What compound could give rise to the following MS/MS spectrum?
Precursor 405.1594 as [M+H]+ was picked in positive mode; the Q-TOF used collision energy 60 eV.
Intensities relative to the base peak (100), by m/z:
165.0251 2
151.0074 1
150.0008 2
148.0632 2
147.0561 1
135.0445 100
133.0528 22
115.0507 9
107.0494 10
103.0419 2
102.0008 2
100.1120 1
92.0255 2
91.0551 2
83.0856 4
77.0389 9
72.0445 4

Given [M+H]+, one obtains M = 405.1594 - 1.0073 = 404.1521 Da.
Formula: C19H24N4O4S, +0.7 ppm, RDBE 10 (one of 148 candidates at 10 ppm).
Fragment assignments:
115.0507 C4H7N2O2+, loss of C15H18N2O2S
107.0494 C7H7O+, loss of C12H18N4O3S
83.0856 C6H11+, loss of C13H14N4O4S
77.0389 C6H5+, loss of C13H20N4O4S; phenyl
72.0445 C3H6NO+, loss of C16H19N3O3S
Explained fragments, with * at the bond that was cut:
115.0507 *NC(=O)NC(=O)C(*)C
107.0494 *c1ccc(OC)cc1
83.0856 *C1CCCCC1
77.0389 *c1ccc(*)cc1
Everything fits COc1ccc(-c2nnc(SC(C)C(=O)NC(=O)NC3CCCCC3)o2)cc1, a C19H24N4O4S molecule.
